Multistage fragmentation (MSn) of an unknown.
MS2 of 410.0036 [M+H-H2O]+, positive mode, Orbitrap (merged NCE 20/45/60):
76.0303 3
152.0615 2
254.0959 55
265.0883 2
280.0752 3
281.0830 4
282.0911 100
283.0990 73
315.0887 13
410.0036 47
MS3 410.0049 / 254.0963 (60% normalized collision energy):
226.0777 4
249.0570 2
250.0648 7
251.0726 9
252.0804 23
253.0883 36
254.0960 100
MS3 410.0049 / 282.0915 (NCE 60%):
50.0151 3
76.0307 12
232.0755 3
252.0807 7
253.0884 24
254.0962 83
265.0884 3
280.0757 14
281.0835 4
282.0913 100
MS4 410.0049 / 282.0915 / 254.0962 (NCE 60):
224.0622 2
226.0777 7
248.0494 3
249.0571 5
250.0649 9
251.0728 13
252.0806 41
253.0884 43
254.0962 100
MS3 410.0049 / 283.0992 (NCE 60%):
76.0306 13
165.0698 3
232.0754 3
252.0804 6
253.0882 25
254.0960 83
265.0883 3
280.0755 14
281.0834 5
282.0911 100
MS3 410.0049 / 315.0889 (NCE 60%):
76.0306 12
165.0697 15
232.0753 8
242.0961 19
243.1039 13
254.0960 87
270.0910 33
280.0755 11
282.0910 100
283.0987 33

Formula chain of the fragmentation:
C20H13INO+, minus CHIO gives C19H12N+
C20H13INO+, minus HI gives C20H12NO+, minus CO gives C19H12N+
C20H13INO+, minus I gives C20H13NO+
formula: C20H14INO2
smiles: c1(I)ccc(N2C(=O)c3ccccc3C2(O)c2ccccc2)cc1
